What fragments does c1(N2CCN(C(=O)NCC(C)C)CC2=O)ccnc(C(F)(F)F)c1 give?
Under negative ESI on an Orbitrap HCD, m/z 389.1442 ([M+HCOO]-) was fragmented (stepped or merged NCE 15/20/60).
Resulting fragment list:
(343.1382 1000) = C15H18F3N4O2-
(44.9977 504)
(155.0818 422) = C7H11N2O2-
(161.0324 105) = C6H4F3N2-
(41.9980 78) = CNO-
(187.0481 32)
(154.0740 32) = C7H10N2O2-
(389.1447 26)
